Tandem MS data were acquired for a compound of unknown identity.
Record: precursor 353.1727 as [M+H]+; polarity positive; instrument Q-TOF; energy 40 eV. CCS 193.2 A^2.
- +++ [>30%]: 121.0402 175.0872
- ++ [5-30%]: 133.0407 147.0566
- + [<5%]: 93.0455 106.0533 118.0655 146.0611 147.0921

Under [M+H]+, neutral M equals 353.1727 - 1.0073 = 352.1654 Da.
58 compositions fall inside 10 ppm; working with C18H20N6O2 (+1.8 ppm; RDBE 12).
Identify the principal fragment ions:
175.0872 C10H11N2O+, loss of C8H10N4O
147.0566 C8H7N2O+, loss of C10H14N4O
146.0611 C9H8NO+, loss of C9H13N5O
133.0407 C7H5N2O+, loss of C11H16N4O
121.0402 C6H5N2O+, loss of C12H16N4O
Annotated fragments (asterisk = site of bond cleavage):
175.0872 *C(=O)c1ccc(NCC2CC2)nc1
147.0566 *CCNC(=O)c1ccc(*)nc1
Identification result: 6-[(cyclopropylmethyl)amino]-N-{2-[5-(furan-2-yl)-4H-1,2,4-triazol-3-yl]ethyl}pyridine-3-carboxamide (C18H20N6O2) with SMILES O=C(NCCc1nnc(-c2ccco2)[nH]1)c1ccc(NCC2CC2)nc1.
